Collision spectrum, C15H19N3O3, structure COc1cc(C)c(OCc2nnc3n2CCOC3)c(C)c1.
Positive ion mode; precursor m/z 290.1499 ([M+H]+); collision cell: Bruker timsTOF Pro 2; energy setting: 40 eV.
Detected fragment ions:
258.124 <5>
152.084 <4>
151.076 <3>
139.074 <100>
138.067 <15>
137.060 <3>
111.079 <8>
110.072 <4>
110.060 <7>
96.056 <23>
95.048 <4>
